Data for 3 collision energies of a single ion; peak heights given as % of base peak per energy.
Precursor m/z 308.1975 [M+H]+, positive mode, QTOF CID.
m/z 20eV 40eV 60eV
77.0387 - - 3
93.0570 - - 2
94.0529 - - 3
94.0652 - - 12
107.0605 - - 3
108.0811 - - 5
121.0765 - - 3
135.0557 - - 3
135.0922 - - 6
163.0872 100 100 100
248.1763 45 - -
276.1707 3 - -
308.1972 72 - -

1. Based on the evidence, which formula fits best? C16H25N3O3
2. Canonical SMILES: COC(=O)C(NC(=O)c1nc(C)n2c1CCCC2)C(C)(C)C
